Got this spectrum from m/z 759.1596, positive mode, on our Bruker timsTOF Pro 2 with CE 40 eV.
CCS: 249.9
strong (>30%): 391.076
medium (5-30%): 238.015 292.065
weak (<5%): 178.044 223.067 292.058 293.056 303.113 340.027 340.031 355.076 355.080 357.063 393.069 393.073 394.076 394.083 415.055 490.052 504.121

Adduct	[2M+Na]+
Neutral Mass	368.0864
Formula	C16H20N2O4S2
Fragments	238.015 C8H9NNaO4S+
Smiles	CCC(C)(NS(=O)(=O)Cc1cccc(C(=O)O)c1)c1nc(C)cs1
